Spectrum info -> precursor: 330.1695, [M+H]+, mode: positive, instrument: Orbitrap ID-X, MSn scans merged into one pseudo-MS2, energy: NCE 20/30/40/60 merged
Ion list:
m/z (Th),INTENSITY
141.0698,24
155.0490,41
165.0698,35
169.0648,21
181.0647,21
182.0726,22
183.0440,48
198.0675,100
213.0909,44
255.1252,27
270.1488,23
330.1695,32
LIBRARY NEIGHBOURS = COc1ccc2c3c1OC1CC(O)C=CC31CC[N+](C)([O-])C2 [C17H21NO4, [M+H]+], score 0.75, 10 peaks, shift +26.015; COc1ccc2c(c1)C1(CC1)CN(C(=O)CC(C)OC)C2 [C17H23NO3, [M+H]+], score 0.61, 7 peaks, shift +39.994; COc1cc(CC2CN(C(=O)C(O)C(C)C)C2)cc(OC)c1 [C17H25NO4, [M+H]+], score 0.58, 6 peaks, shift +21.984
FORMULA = C19H23NO4
SMILES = N1(C)CCC23C=CC(OC(C)=O)CC2Oc2c(OC)ccc(c23)C1
NAME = O-Acetylgalanthamine
